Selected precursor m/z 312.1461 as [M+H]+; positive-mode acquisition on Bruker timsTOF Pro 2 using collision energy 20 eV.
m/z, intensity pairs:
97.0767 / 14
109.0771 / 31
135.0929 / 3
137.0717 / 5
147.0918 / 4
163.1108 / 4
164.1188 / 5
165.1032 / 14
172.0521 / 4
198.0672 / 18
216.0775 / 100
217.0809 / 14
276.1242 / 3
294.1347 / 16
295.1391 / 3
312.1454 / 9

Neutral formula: C16H17N5O2
Q: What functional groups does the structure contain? amide; nitrile; pyridine; pyrazole
Best-matching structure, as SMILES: Cc1c(C2OCCC2NC(=O)c2ccc(C#N)cn2)cnn1C
Compound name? 5-cyano-N-[(2R,3S)-2-(1,5-dimethyl-1H-pyrazol-4-yl)oxolan-3-yl]pyridine-2-carboxamide
